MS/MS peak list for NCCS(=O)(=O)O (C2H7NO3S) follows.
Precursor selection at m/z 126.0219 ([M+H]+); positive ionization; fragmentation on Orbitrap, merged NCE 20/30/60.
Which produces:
strong (>30%): 44.0493 [C2H6N+] 108.0110 [C2H6NO2S+] 126.0216 [C2H8NO3S+]
weak (<5%): 42.0336 [C2H4N+] 108.9949 [C2H5O3S+]
